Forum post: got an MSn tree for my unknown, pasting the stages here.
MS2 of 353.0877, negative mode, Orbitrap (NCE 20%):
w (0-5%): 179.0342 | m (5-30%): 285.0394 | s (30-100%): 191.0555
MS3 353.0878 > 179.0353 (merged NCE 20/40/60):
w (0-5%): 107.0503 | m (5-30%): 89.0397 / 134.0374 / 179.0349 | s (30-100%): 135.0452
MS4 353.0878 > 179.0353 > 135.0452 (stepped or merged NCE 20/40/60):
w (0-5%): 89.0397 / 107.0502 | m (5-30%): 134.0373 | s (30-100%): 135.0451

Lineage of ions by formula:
C16H17O9- -(C7H10O5)-> C9H7O4- -(CO2)-> C8H7O2-
{"adduct": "[M-H]-", "formula": "C16H18O9", "class": "Organooxygen compounds / Alcohols and polyols", "np_class": "Shikimates and Phenylpropanoids > Phenylpropanoids (C6-C3) > Cinnamic acids and derivatives", "smiles": "O=C(C=Cc1ccc(O)c(O)c1)OC1(C(=O)O)CC(O)C(O)C(O)C1", "name": "1-Caffeoylquinic acid"}
